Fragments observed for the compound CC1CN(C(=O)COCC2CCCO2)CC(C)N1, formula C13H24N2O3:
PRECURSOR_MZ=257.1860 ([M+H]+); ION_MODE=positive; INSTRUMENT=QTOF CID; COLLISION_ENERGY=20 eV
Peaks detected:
MZ,Intensity
67.0544,0.036
85.0651,0.235
113.1080,0.039
115.0760,0.054
115.1238,0.035
116.0715,0.086
127.1236,0.049
156.1019,0.035
173.1291,0.599
200.1284,0.086
257.1862,1.000
CCS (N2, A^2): 159.4
